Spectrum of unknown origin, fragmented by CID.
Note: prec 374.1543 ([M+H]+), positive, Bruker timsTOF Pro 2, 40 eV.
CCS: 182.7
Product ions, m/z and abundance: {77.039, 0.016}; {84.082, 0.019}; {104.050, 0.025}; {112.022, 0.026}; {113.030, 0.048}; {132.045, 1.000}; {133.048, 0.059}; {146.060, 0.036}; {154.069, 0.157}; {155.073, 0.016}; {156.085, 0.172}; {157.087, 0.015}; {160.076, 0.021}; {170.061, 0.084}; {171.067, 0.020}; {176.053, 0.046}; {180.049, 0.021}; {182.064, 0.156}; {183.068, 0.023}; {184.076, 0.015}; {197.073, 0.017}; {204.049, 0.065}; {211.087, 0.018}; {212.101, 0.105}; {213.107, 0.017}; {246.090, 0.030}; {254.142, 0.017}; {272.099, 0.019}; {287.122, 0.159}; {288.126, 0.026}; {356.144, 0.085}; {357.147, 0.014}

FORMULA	C19H23N3O3S
NAME	2-butyl-4-methyl-N-{3-[(2-oxo-1,3-oxazolidin-3-yl)methyl]phenyl}-1,3-thiazole-5-carboxamide
SMILES	CCCCc1nc(C)c(C(=O)Nc2cccc(CN3CCOC3=O)c2)s1
